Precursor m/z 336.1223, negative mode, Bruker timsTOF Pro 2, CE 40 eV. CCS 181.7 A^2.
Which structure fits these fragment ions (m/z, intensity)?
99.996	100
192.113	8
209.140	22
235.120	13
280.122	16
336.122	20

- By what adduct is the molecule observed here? [M-H]-
- Candidate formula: C15H20ClN5O2
- Inferred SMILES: Cn1c(CC2CCCCC2NC(=O)c2cc(Cl)c[nH]2)n[nH]c1=O
